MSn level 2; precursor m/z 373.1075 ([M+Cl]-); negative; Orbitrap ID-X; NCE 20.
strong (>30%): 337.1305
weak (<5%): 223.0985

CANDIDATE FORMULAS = C10H20ClFN8O2 (-0.2 ppm), C18H18N4O3 (+0.6 ppm), C18H26O2S2 (+2.0 ppm), C15H19FN4O4 (-2.8 ppm), C16H23N2O4P (-4.3 ppm); 27 CHNOPSFCl formulas within 5 ppm
FORMULA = C18H18N4O3
PRECURSOR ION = C18H18ClN4O3-
FRAGMENTS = 337.1305 C18H17N4O3-
SMILES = Cc1nn(-c2ccccc2)c2ncc(NC(=O)C3(O)CCOC3)cc12
